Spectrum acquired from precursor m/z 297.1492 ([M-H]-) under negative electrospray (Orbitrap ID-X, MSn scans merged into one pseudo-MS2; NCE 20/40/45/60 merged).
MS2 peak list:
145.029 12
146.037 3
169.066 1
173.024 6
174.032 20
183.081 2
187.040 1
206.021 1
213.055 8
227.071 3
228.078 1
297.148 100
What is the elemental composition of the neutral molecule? C19H22O3
What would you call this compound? 8-geranylumbelliferone
Identify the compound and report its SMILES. CC(C)=CCCC(C)=CCc1c(O)ccc2ccc(=O)oc12
